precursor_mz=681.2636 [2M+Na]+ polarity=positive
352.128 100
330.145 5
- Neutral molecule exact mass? 329.1376
- Which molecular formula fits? C17H19N3O4
- Top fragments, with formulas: 352.128 C17H19N3NaO4+
- Instrument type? Bruker timsTOF Pro 2
- Energy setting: 20 eV
- CCS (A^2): 236.7
